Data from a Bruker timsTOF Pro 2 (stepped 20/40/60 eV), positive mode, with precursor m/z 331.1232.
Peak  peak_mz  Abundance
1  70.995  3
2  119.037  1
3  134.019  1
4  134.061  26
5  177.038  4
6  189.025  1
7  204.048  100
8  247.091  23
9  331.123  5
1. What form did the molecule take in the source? [M+H]+
2. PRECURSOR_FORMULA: C16H19N4O2S+
3. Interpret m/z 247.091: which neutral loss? C3H4N2O
4. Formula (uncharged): C16H18N4O2S
5. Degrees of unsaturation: 10
6. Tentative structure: COc1ccc(-c2nc(CN(C)Cc3noc(C)n3)cs2)cc1
